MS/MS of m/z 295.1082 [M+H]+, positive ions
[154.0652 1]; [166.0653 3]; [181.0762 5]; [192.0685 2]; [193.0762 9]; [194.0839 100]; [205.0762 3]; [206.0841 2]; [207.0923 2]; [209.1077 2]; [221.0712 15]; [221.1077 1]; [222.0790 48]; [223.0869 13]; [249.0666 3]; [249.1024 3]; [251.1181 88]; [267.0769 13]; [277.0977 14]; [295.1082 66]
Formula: C17H14N2O3. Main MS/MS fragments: 277.0977 C17H13N2O2+; 251.1181 C16H15N2O+; 222.0790 C14H10N2O+; 221.0712 C14H9N2O+; 194.0839 C13H10N2+. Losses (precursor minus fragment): H2O (water) to 277.0977; CO2 (carbon dioxide) to 251.1181. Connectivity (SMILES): CCn1cc(C(=O)O)c(=O)c2ccc(-c3ccncc3)cc21. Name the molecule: Rosoxacin. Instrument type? Orbitrap ID-X. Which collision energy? stepped or merged NCE 20/45/60.
